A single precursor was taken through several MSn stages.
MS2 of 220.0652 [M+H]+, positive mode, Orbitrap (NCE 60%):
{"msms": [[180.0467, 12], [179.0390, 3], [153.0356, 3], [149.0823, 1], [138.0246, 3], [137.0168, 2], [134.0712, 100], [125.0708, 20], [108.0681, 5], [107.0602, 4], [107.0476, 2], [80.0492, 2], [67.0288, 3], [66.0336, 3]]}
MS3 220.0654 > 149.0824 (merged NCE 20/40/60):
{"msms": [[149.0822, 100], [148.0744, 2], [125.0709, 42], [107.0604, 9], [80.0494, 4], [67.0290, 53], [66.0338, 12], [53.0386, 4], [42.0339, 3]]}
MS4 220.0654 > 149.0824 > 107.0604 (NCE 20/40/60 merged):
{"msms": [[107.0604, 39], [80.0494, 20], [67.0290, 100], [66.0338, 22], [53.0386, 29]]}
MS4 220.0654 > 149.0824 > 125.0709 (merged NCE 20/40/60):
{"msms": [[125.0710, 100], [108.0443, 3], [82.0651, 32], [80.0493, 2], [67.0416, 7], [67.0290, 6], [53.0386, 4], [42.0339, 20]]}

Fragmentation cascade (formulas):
C9H10N5S+ -(C2HNS)-> C7H9N4+ -(CH2N2)-> C6H7N2+
1. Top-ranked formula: C9H9N5S
2. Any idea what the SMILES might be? n1c(SCC#N)nn2c(C)cc(C)nc12
